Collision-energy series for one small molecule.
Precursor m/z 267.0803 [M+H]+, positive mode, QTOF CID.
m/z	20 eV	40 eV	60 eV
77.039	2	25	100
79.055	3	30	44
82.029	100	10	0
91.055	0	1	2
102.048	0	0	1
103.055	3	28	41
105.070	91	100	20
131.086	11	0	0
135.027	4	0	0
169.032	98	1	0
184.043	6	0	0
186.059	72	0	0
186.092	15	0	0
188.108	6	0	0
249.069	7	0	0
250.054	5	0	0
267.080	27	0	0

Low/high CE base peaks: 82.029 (C4H4NO+) / 77.039 (C6H5+).
Q: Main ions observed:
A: 186.059 C8H12NO2S+, 169.032 C8H9O2S+, 105.070 C8H9+, 103.055 C8H7+, 82.029 C4H4NO+, 79.055 C6H7+, 77.039 C6H5+
Q: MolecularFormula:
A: C12H14N2O3S
Q: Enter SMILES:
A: CCc1ccccc1S(=O)(=O)NCc1cocn1
Q: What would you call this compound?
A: 2-ethyl-N-[(1,3-oxazol-4-yl)methyl]benzene-1-sulfonamide
